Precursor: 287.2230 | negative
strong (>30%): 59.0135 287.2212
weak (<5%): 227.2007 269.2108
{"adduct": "[M-H]-", "formula": "C16H32O4", "diagnostic_ions": "59.0135 = acetate or sugar cross-ring ion", "class": "Fatty acids and conjugates", "smiles": "OC(=O)CC(O)CCCCCCCCCCCC(C)O", "name": "3,15-dihydroxyhexadecanoic acid", "instrument": "Orbitrap ID-X", "collision_energy": "NCE 20"}
